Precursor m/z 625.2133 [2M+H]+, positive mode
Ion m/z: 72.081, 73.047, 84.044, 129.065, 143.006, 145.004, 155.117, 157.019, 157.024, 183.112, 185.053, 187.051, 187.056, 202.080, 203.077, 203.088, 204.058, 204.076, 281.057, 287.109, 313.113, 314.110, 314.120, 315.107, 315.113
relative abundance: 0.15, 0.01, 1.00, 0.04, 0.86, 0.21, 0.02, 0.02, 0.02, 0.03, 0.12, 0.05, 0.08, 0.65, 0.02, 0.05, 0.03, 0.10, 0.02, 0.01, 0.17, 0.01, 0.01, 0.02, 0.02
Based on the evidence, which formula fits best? C15H18ClFN2O2
Fragmentation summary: 202.080 C10H14ClFN+; 84.044 C4H6NO+; 72.081 C4H10N+
Library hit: N-[2-(2-chloro-6-fluorophenyl)-2-methylpropyl]-5-oxopyrrolidine-2-carboxamide
Write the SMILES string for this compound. CC(C)(CNC(=O)C1CCC(=O)N1)c1c(F)cccc1Cl
MS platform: Bruker timsTOF Pro 2
Collision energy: 60 eV
Collision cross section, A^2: 235.1
